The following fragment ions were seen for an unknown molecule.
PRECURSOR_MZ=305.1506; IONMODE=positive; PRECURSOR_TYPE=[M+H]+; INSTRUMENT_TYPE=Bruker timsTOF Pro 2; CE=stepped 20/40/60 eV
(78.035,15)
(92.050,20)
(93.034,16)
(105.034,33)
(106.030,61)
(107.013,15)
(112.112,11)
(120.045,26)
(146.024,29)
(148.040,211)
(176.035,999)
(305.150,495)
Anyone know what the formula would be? C16H20N2O4. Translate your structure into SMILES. CC1CC(CO)CCN1C(=O)c1cccc2c1OCC(=O)N2. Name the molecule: 8-[(2S,4S)-4-(hydroxymethyl)-2-methylpiperidine-1-carbonyl]-3,4-dihydro-2H-1,4-benzoxazin-3-one.
